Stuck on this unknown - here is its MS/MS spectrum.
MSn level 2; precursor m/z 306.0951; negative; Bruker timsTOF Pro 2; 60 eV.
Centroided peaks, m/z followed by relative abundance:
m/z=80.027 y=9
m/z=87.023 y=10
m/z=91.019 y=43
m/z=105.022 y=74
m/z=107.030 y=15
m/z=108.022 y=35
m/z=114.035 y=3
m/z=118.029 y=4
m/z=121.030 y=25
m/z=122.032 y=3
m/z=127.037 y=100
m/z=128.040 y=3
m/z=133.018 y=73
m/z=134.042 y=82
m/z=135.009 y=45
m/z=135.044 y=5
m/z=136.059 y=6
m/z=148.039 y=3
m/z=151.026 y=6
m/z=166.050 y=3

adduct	[M-H]-
formula	C16H15F2NO3
smiles	COc1ccc(C(=O)NCCc2c(F)cccc2F)c(O)c1
